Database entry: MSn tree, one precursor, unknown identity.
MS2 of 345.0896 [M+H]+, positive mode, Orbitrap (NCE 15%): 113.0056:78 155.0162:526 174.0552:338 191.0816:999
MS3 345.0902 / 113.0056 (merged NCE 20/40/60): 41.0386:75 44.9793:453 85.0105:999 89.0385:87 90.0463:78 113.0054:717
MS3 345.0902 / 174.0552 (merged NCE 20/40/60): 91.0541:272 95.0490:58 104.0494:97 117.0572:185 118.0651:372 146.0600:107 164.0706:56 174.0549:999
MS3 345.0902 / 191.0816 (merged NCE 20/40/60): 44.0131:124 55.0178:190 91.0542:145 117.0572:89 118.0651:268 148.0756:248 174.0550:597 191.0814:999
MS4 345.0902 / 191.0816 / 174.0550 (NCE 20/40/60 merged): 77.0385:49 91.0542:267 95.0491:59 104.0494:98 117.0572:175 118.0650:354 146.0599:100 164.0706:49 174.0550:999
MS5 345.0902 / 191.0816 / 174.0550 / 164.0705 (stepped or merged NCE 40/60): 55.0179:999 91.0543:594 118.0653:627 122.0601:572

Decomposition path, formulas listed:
C17H17N2O4S+, minus C7H9NO2S gives C10H8NO2+
C17H17N2O4S+, minus C7H6O2S gives C10H11N2O2+, minus H3N gives C10H8NO2+
Which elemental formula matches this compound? C17H16N2O4S. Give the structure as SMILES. C(=O)(NC(CC(=O)O)c1cccs1)c1ccc2c(c1)CCC(=O)N2.
